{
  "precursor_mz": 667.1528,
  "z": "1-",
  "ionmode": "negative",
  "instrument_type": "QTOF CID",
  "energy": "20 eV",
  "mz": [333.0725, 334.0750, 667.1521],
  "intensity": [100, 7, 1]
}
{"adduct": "[2M-H]-", "formula": "C13H16F2N2O4S"}
